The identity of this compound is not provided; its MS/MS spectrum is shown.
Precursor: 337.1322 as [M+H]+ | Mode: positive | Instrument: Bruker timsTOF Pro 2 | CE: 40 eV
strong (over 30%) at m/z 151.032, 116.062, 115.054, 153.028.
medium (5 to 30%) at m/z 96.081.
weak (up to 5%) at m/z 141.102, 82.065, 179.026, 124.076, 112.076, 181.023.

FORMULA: C17H21ClN2O3
SMILES: NC(=O)CC1(O)CCCN(C(=O)C2(c3cccc(Cl)c3)CC2)C1
